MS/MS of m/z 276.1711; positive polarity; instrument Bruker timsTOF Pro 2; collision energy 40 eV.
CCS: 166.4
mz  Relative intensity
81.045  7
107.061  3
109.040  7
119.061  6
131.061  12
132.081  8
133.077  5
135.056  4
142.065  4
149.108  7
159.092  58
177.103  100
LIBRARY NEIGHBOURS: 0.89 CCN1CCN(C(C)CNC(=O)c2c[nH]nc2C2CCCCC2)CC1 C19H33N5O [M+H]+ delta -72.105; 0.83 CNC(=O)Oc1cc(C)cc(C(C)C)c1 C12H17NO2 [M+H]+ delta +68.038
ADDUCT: [M+H-NH3]+
CANDIDATE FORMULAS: C8H24N10S (-0.8 ppm), C15H24N4O2 (+1.5 ppm), C10H25ClN8 (+4.5 ppm); 10 CHNOPSFCl formulas within 10 ppm
FORMULA: C15H24N4O2
RDBE: 6
SMILES: CC(C)N(CC(N)=O)C(=O)c1c[nH]nc1C1CCCCC1
